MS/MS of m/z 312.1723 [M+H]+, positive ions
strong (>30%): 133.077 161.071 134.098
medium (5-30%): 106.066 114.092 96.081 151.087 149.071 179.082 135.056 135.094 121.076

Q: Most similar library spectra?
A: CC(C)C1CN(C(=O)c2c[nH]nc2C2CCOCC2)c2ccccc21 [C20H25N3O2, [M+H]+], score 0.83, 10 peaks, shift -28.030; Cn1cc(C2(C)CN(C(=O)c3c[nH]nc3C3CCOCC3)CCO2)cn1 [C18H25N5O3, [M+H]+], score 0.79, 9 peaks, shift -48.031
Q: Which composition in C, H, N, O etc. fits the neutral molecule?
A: C15H22FN3O3
Q: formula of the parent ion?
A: C15H23FN3O3+
Q: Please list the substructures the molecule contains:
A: amide; alcohol; piperidine; pyrazole
Q: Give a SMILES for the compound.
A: O=C(c1c[nH]nc1C1CCOCC1)N1CCCC(F)(CO)C1
Q: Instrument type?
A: Bruker timsTOF Pro 2
Q: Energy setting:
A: 40 eV
Q: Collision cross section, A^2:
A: 166.9
